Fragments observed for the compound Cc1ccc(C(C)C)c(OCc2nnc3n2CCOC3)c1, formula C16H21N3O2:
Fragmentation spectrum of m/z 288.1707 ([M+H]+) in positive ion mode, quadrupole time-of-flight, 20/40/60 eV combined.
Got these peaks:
30-100%: [288.172 [C16H22N3O2+]	139.075	138.067 [C6H8N3O+]]
5-30%: [96.056 [C4H6N3+]	110.061	246.124 [C13H16N3O2+]	111.078]
0-5%: [110.072 [C5H8N3+]	95.048	245.117 [C13H15N3O2+]	121.066 [C8H9O+]]
Ion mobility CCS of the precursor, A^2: 175.4
